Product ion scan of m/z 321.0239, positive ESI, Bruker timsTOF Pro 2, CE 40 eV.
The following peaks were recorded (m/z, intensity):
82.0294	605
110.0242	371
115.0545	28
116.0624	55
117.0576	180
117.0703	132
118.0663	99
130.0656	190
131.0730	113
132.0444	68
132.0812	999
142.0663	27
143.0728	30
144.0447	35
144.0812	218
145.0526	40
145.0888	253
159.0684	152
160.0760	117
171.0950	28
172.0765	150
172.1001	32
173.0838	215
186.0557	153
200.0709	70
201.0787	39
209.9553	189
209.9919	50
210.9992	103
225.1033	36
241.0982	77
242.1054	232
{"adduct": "[M+H]+", "neutral_mass": "320.0160", "precursor_ion": "C14H14BrN2O2+", "fragments": "242.1054 C14H14N2O2+; 209.9553 C8H5BrNO+; 159.0684 C10H9NO+; 144.0812 C10H10N+; 132.0812 C9H10N+; 130.0656 C9H8N+; 110.0242 C5H4NO2+; 82.0294 C4H4NO+", "formula": "C14H13BrN2O2", "groups": "amide, benzene ring, aryl bromide", "smiles": "Cc1cc(C(=O)N2CCCc3cc(Br)ccc32)on1"}
